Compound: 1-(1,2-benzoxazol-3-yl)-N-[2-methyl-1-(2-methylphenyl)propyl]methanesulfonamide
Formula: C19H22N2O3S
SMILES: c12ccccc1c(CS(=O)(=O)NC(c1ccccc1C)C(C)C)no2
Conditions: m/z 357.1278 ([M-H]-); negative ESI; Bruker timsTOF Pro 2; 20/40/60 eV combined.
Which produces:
+++, over 30%: 118.030 / 293.166 / 357.129
++, 5 to 30%: 64.971 / 106.043 / 182.028 / 265.161 / 309.161
CCS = 180.6
